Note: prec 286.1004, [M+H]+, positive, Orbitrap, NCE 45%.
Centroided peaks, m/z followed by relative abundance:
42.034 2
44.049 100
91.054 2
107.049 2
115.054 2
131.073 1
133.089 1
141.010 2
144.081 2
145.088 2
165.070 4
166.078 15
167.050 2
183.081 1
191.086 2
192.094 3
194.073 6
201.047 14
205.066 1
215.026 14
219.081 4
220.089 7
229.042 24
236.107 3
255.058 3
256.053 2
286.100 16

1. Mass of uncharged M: 285.0920
2. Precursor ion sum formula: C17H17ClNO+
3. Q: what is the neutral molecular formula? C17H16ClNO
4. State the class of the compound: Dibenzoxepines
5. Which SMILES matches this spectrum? CN1CC2c3ccccc3Oc3ccc(Cl)cc3C2C1
6. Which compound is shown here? Asenapine
